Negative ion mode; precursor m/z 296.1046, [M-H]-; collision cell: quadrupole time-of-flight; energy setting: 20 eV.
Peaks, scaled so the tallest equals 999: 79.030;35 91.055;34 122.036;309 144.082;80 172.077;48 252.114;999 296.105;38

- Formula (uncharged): C16H15N3O3
- Does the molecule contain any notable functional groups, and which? carboxylic acid, amide, benzene ring
- In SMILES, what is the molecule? O=C(O)c1nccnc1C(=O)NC1CCCc2ccccc21
